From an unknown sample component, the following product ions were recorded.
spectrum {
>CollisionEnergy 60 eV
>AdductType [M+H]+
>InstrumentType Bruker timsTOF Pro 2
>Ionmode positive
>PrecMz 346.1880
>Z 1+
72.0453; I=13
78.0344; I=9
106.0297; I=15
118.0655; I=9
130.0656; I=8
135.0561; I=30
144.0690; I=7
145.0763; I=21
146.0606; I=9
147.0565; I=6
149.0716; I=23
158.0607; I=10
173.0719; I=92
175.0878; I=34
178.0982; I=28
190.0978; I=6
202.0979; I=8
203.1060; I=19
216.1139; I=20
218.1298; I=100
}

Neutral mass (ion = [M+H]+): 346.1880 - 1.0073 = 345.1807 Da.
Taking C17H23N5O3 from the 37 candidates at 10 ppm (+1.8 ppm error, RDBE 9).
How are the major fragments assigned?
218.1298 C12H16N3O+, loss of C5H8N2O2
178.0982 C9H12N3O+, loss of C8H12N2O2
175.0878 C10H11N2O+, loss of C7H13N3O2
173.0719 C10H9N2O+, loss of C7H15N3O2
149.0716 C8H9N2O+, loss of C9H15N3O2
145.0763 C9H9N2+, loss of C8H15N3O3
135.0561 C7H7N2O+, loss of C10H17N3O2
Fragment-to-structure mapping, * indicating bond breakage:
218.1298 *C1CN(c2ccc(C(=O)N(C)C)cn2)CC1*
149.0716 *c1ccc(C(=O)N(C)C)cn1
The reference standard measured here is 6-[(3R,4R)-3-[(1-ethyl-1H-pyrazol-4-yl)oxy]-4-hydroxypyrrolidin-1-yl]-N,N-dimethylpyridine-3-carboxamide, C17H23N5O3, CCn1cc(OC2CN(c3ccc(C(=O)N(C)C)cn3)CC2O)cn1.
